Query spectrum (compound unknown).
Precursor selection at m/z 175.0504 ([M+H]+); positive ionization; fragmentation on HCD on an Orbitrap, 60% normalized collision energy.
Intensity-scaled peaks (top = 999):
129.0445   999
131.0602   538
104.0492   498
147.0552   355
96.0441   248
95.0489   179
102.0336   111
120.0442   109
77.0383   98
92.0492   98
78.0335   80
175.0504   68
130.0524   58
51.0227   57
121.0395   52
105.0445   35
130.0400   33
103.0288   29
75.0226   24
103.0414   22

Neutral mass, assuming [M+H]+: 175.0504 - 1.0073 = 174.0431 Da.
A 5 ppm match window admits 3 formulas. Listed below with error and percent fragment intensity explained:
C9H6N2O2 +1.1 ppm, 99%
C4H9F3N2S -4.2 ppm, 0%
C6H10ClF3 +4.7 ppm, 0%
No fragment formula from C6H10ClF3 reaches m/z 129.0445, yet C9H6N2O2 explains it as C8H5N2+.
Formula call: C9H6N2O2 | +1.1 ppm | RDBE 8
Key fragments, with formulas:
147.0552 C8H7N2O+, loss of carbon monoxide (CO)
131.0602 C8H7N2+, loss of carbon dioxide (CO2)
130.0524 C8H6N2+, loss of CHO2
129.0445 C8H5N2+, loss of formic acid (or H2O + CO) (CH2O2)
These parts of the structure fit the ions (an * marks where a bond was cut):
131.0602 *c1cnc2cccnc2c1
130.0524 *c1cnc2cccnc2c1
129.0445 *c1cnc2cccnc2c1
What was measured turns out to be O=C(O)c1cnc2cccnc2c1, i.e. C9H6N2O2.
